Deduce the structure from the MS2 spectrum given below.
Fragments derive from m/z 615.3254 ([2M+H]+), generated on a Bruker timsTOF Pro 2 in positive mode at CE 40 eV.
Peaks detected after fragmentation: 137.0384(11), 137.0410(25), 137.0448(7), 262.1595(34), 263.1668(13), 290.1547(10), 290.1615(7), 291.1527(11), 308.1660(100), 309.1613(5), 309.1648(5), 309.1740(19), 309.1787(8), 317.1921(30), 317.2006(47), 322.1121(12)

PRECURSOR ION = C34H45F2N2O6+
FORMULA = C17H22FNO3
GROUPS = carboxylic acid, amide, benzene ring, piperidine, aryl fluoride
SMILES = Cc1cc(C(=O)N2CCCC(C(C)(C)C(=O)O)C2)ccc1F
